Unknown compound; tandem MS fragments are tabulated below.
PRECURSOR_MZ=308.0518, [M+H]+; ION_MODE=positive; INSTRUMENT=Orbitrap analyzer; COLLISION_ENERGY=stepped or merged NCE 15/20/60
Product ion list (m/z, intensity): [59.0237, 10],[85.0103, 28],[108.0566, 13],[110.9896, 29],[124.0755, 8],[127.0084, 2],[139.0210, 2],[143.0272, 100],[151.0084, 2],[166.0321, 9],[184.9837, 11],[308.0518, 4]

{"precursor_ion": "C13H14N3O2S2+", "fragments": "143.0272 C5H7N2OS+, 110.9896 C5H3OS+, 85.0103 C4H5S+", "formula": "C13H13N3O2S2", "groups": "amide, methoxy, aniline nitrogen, benzene ring, thiophene", "smiles": "COc1ccc(NC(=S)NNC(=O)c2cccs2)cc1", "name": "1-(4-methoxyphenyl)-3-(thiophene-2-carbonylamino)thiourea"}
